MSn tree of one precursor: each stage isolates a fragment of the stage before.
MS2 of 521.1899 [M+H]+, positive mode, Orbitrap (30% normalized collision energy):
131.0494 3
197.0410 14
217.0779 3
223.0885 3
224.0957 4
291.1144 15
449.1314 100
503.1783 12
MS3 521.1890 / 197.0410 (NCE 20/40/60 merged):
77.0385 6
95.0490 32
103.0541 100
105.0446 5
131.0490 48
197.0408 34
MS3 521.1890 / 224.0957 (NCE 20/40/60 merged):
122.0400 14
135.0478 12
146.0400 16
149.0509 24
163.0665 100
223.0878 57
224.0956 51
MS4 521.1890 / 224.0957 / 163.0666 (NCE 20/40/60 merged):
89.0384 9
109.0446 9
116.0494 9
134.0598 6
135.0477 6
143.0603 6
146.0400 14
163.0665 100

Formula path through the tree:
C26H28F3N2O6+, minus C16H21FN2O4 gives C10H7F2O2+
C26H28F3N2O6+, minus C15H15F2O4 gives C11H13FN2O2+
{"formula": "C26H27F3N2O6", "class": "Indoles and derivatives / N-alkylindoles", "name": "Tezacaftor", "smiles": "CC(C)(CO)c1cc2cc(NC(=O)C3(c4ccc5c(c4)OC(F)(F)O5)CC3)c(F)cc2n1CC(O)CO"}
